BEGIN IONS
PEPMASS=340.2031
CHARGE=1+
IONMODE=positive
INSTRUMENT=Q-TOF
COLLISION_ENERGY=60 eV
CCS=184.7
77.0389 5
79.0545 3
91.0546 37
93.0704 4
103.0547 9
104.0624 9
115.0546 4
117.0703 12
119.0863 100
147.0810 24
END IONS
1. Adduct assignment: [M+H]+
2. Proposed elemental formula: C20H25N3O2
3. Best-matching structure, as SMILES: Cc1cc(C)c(C(=O)NCc2cccc(N3CCOCC3)n2)c(C)c1
